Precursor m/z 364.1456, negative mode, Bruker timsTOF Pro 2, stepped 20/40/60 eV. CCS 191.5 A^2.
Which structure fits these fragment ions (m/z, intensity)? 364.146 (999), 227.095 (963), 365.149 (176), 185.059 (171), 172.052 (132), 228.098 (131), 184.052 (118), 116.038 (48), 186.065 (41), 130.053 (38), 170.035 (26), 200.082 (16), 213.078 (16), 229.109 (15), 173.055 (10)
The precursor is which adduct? [M-H]-. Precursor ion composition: C16H22N5O3S-. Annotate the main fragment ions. 227.095 C12H11N4O-, 184.052 C10H6N3O-, 172.052 C9H6N3O-, 116.038 C7H4N2-. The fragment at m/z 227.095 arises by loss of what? C4H11NO2S. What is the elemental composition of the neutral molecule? C16H23N5O3S. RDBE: 8. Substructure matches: amide; sulfonamide; benzene ring; piperazine; imidazole. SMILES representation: CCN(CC)S(=O)(=O)N1CCN(C(=O)c2ccc3[nH]cnc3c2)CC1.
